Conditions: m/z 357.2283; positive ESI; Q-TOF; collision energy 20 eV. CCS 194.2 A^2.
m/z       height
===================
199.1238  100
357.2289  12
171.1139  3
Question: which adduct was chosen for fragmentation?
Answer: [M+H]+
Question: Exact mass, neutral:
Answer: 356.2212
Question: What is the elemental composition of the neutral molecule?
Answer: C20H28N4O2
Question: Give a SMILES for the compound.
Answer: Cc1nn(Cc2ccccc2)c(C)c1CNC(=O)CN1CCC(O)CC1
Question: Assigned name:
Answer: N-[(1-benzyl-3,5-dimethyl-1H-pyrazol-4-yl)methyl]-2-(4-hydroxypiperidin-1-yl)acetamide
